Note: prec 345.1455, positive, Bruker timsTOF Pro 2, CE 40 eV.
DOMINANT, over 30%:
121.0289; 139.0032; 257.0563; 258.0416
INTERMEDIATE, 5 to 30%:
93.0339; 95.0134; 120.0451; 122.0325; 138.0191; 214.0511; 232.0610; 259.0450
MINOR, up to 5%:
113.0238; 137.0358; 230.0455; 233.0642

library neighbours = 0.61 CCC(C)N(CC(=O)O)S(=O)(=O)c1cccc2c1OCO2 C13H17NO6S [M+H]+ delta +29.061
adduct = [M+H]+
neutral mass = 344.1372
formula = C18H20N2O5
smiles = CCC(C)(C)NC(=O)c1ccc(NC(=O)c2ccc(C(=O)O)o2)cc1
